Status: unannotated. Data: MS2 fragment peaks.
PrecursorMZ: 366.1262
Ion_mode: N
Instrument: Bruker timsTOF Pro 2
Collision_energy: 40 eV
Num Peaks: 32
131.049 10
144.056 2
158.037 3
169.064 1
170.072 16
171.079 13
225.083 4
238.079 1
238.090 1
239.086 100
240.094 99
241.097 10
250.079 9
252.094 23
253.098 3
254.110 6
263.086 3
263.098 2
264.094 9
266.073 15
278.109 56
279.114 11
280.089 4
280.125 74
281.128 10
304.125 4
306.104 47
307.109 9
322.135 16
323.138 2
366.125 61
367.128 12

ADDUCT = [M-H]-
NEUTRAL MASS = 367.1332
PRECURSOR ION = C20H17FN3O3-
FORMULA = C20H18FN3O3
RDBE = 13
GROUPS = lactone; amide; benzene ring; imidazole; aryl fluoride
SMILES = O=C(CC1COC(=O)C1)Nc1ccc2[nH]c(Cc3ccc(F)cc3)nc2c1
